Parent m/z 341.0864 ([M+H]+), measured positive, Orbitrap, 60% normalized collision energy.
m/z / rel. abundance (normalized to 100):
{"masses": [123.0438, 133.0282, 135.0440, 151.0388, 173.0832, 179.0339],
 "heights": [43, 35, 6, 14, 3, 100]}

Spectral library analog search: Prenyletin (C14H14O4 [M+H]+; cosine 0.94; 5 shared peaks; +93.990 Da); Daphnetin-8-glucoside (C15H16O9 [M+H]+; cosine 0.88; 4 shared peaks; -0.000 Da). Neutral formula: C15H16O9. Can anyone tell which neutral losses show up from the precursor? C6H10O5 (an anhydrohexose) to 179.0339. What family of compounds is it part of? Coumarins and derivatives. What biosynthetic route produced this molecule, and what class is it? Shikimates and Phenylpropanoids; Coumarins. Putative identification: Cichoriin. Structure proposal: O=c1ccc2cc(O)c(OC3OC(CO)C(O)C(O)C3O)cc2o1. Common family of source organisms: Asteraceae.
